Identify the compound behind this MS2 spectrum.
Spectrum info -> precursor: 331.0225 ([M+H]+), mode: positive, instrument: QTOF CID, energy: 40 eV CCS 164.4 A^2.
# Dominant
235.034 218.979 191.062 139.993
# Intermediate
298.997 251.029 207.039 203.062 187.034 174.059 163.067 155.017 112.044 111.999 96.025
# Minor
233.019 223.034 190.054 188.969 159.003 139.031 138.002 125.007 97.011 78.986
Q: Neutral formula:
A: C12H11FN2O4S2
Q: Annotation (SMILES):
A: COC(=O)c1scc(C)c1S(=O)(=O)Nc1ncccc1F
